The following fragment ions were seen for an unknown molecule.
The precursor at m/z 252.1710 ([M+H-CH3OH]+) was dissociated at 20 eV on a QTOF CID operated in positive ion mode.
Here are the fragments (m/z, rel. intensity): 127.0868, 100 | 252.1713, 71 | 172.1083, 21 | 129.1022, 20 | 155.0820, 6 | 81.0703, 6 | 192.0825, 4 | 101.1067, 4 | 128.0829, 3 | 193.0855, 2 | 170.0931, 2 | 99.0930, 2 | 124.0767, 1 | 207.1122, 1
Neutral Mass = 283.1896
Precursor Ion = C13H22N3O2+
Fragments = 172.1083 C7H14N3O2+; 129.1022 C6H13N2O+; 127.0868 C6H11N2O+
Formula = C14H25N3O3
Rdbe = 4
Groups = lactam; methoxy; urea; piperazine
Smiles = CCN1CCN(C(=O)NC(C)C2(OC)CCC2)CC1=O
